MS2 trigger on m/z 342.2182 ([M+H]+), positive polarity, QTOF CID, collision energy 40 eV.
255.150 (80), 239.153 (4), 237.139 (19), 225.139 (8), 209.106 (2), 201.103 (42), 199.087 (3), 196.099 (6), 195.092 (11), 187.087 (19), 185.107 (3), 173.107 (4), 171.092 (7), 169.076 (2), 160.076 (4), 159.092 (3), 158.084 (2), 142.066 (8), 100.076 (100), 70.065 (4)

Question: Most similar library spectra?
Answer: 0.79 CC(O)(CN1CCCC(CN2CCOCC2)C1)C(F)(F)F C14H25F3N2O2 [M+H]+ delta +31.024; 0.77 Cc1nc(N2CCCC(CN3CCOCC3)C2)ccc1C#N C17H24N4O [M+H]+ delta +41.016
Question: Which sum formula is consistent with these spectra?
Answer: C20H27N3O2
Question: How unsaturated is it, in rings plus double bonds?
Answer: 9
Question: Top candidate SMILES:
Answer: OCc1cc2ccccc2nc1N1CCCC(CN2CCOCC2)C1
